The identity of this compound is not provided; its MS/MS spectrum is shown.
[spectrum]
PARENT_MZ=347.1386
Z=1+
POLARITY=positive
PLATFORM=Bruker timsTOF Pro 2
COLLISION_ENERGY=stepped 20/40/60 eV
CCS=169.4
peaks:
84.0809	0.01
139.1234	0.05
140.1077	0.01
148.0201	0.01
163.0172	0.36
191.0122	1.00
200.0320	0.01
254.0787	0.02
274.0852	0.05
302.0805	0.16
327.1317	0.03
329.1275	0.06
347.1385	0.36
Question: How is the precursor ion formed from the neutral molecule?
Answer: [M+H]+
Question: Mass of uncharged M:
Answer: 346.1304
Question: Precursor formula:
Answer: C16H19F4N2O2+
Question: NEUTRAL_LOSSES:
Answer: H2O (water) to 329.1275, C2H7N (dimethylamine or ethylamine) to 302.0805
Question: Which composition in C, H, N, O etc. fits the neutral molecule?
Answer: C16H18F4N2O2
Question: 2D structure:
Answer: CCNC(=O)C1CCCN(C(=O)c2ccc(F)cc2C(F)(F)F)C1
Question: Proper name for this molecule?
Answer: N-ethyl-1-[4-fluoro-2-(trifluoromethyl)benzoyl]piperidine-3-carboxamide
